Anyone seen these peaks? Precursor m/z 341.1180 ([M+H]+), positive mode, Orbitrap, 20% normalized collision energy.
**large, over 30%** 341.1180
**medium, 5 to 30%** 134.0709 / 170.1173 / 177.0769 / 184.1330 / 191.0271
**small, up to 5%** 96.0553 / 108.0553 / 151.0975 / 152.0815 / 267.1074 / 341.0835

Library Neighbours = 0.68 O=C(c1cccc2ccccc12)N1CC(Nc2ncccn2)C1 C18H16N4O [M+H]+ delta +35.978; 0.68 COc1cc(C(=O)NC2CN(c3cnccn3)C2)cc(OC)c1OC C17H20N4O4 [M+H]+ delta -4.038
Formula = C16H16N6OS
Precursor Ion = C16H17N6OS+
Fragments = 191.0271 C9H7N2OS+, 177.0769 C8H9N4O+, 134.0709 C7H8N3+
Rdbe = 12
Smiles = Cc1nc(-n2cccc2)sc1C(=O)N1CC(Nc2ncccn2)C1
